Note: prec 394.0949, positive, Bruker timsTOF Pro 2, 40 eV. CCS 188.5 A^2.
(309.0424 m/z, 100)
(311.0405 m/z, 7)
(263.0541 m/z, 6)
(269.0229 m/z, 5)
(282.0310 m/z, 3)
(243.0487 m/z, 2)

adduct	[M+H]+
formula	C17H14F3N5OS
fragments	309.0424 C13H8F3N4S+; 263.0541 C12H6F3N4+
name	2-{[1-phenyl-6-(trifluoromethyl)-1H-pyrazolo[3,4-d]pyrimidin-4-yl]sulfanyl}-N-(prop-2-en-1-yl)acetamide
smiles	C=CCNC(=O)CSc1nc(C(F)(F)F)nc2c1cnn2-c1ccccc1
